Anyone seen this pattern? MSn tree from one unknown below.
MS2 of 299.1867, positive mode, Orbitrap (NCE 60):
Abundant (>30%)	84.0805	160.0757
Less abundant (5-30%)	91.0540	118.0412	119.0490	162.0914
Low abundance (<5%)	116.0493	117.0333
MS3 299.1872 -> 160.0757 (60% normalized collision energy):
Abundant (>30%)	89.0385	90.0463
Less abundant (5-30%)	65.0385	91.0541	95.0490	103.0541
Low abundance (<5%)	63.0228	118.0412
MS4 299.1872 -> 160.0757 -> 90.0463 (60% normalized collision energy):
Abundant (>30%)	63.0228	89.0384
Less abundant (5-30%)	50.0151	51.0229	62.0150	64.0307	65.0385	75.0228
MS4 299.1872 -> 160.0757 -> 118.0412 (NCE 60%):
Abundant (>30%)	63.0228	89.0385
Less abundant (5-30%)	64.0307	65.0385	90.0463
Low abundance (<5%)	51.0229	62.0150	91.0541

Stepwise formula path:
C17H23N4O+ -(C7H13N3)-> C10H10NO+ -(C3H4NO)-> C7H6+
C17H23N4O+ -(C7H13N3)-> C10H10NO+ -(C2H4N)-> C8H6O+
{"adduct": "[M+H]+", "formula": "C17H22N4O", "smiles": "O=C(NCCN1CCCC1)c1cccc(Cn2ccnc2)c1"}
